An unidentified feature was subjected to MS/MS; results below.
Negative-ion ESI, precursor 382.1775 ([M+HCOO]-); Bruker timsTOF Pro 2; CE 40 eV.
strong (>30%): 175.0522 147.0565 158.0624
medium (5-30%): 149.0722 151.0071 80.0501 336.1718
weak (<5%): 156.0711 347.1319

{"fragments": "175.0522 C9H7N2O2-, 158.0624 C10H8NO-, 147.0565 C8H7N2O-", "formula": "C20H23N3O2", "rdbe": "11", "smiles": "c1ccc(C(NC(=O)NCc2cccc(C(N)=O)c2)C2CCC2)cc1"}
